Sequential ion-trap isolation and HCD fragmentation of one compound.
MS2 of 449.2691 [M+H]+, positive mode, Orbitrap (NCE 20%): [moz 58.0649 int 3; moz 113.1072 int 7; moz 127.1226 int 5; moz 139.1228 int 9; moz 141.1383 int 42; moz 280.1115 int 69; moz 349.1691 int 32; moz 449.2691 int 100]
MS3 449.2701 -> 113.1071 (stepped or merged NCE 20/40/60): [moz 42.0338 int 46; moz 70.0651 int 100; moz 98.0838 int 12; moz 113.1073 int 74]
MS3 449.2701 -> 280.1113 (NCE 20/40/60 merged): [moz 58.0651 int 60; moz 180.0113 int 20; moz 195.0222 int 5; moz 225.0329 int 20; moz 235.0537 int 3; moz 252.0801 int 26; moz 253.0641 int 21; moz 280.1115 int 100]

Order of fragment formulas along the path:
C22H37N6O2S+ -(C16H24N4O2S)-> C6H13N2+
C22H37N6O2S+ -(C9H19N3)-> C13H18N3O2S+
FORMULA	C22H36N6O2S
SMILES	CCOC(=O)c1sc2nc(CN(C)C)nc(N(C)CCCN3CCN(C)CC3)c2c1C
